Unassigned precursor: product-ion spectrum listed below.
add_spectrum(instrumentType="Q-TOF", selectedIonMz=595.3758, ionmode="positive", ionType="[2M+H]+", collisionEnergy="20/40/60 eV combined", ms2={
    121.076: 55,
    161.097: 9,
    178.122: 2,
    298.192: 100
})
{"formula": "C18H23N3O", "smiles": "CC(C)(C)c1cccc(C(=O)NC2CCc3cn[nH]c3C2)c1"}
